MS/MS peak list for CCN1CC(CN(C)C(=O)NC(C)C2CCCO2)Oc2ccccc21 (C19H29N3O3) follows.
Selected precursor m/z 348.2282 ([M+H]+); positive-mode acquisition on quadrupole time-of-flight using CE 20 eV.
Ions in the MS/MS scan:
174.091 5 C11H12NO+
176.107 6 C11H14NO+
207.149 100 C12H19N2O+
233.128 4 C13H17N2O2+
348.228 43 C19H30N3O3+
Ion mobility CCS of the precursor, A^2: 182.7
